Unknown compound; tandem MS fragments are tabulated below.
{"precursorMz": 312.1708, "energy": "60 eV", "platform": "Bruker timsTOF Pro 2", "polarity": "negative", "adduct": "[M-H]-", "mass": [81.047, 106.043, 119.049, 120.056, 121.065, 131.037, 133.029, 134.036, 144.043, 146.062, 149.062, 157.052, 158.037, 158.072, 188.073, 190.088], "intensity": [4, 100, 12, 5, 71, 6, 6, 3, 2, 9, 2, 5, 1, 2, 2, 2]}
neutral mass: 313.1790
precursor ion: C18H22N3O2-
fragments: 146.062 C9H8NO-, 121.065 C8H9O-, 119.049 C8H7O-
formula: C18H23N3O2
smiles: CCc1ccc(C(=O)N2CCC(c3ccnn3C)CC2)c(O)c1
